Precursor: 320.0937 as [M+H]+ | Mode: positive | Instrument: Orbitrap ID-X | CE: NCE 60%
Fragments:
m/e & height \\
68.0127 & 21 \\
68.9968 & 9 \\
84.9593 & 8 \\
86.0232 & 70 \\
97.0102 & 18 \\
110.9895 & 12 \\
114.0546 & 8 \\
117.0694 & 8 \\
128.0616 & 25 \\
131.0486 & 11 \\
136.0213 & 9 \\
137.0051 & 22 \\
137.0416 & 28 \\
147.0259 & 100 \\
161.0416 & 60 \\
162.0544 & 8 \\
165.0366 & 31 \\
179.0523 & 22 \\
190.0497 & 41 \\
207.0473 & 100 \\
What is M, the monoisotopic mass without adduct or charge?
319.0878
The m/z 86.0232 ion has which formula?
C3H4NO2+
Which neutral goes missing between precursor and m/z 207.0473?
C5H7NO2
What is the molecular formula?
C16H17NO4S
What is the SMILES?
CCOC(=O)C1=C(N)OC2=C(C(=O)CCC2)C1c1cccs1
